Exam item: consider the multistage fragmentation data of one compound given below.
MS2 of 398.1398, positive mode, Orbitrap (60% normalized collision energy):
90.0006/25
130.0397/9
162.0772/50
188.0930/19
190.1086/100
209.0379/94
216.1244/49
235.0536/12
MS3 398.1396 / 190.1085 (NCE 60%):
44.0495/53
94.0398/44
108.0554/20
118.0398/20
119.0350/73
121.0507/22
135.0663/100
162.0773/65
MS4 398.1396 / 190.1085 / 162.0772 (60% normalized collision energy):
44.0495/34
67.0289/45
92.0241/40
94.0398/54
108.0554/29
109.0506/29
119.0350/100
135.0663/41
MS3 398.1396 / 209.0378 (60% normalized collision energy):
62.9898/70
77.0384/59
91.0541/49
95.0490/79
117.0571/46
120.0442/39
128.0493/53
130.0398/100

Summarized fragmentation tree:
C18H20N7O2S+, minus C9H8N2O2S gives C9H12N5+, minus C2H4 gives C7H8N5+
C18H20N7O2S+, minus C9H11N5 gives C9H9N2O2S+
Adduct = [M+H]+
Formula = C18H19N7O2S
Smiles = CCn1cnc2c(N3CCN(C4=NS(=O)(=O)c5ccccc54)CC3)ncnc21
